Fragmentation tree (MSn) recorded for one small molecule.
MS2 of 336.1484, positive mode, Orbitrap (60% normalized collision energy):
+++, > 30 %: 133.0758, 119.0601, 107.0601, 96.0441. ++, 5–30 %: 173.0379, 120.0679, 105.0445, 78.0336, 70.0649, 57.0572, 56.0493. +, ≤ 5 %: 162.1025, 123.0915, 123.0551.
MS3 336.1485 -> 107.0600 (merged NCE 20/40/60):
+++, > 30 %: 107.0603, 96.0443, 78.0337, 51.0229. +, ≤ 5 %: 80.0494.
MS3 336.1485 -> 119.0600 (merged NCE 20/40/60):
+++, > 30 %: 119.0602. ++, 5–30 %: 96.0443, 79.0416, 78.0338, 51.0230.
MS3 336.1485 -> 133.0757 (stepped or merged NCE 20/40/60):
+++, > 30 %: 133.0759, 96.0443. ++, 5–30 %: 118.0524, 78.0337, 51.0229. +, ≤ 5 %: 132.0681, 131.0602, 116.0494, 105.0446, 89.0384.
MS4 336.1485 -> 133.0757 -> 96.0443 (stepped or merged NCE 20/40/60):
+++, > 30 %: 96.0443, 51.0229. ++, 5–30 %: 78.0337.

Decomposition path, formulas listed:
C15H22N5O2S+ -(C9H15N3O2S)-> C6H7N2+
C15H22N5O2S+ -(C8H15N3O2S)-> C7H7N2+
C15H22N5O2S+ -(C7H13N3O2S)-> C8H9N2+
1. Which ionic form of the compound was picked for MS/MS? [M+H]+
2. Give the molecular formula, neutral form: C15H21N5O2S
3. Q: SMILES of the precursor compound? Cc1nn(C)c(C)c1S(=O)(=O)N(C)C1CN(c2ccccn2)C1
